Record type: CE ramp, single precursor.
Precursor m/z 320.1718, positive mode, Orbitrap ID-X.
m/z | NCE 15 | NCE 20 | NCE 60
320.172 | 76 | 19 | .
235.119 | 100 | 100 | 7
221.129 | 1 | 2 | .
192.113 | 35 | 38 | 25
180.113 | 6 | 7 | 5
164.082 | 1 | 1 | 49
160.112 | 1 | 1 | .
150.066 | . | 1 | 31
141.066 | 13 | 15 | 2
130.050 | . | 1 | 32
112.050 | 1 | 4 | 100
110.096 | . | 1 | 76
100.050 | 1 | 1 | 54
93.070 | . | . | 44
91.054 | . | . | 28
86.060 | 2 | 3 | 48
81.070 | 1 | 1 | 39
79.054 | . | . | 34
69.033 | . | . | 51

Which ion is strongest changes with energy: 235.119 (C11H15N4O2+) at the low end, 112.050 (C4H6N3O+) at the high end.
1. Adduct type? [M+H]+
2. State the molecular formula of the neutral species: C15H21N5O3
3. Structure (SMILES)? Cn1c(C2C(C3CC3)CCN2C(=O)N2CCCC2=O)n[nH]c1=O
